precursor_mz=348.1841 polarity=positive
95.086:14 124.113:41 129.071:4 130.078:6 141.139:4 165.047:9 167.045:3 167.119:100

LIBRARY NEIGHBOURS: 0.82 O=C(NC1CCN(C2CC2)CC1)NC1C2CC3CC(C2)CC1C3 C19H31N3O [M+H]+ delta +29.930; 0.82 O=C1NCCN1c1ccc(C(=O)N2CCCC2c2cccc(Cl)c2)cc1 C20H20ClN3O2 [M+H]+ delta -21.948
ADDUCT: [M+H]+
FORMULA: C19H26ClN3O
FRAGMENTS: 167.119 C9H15N2O+, 165.047 C10H10Cl+, 141.139 C8H17N2+, 130.078 C10H10+, 129.071 C10H9+, 124.113 C8H14N+, 95.086 C7H11+
RDBE: 8
SMILES: O=C(NC1CC(c2ccccc2Cl)C1)NC1CCC2CNCC2C1
NAME: 1-(octahydro-1H-isoindol-5-yl)-3-[(1r,3r)-3-(2-chlorophenyl)cyclobutyl]urea
INSTRUMENT: Bruker timsTOF Pro 2
COLLISION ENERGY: 40 eV
CCS: 192.7
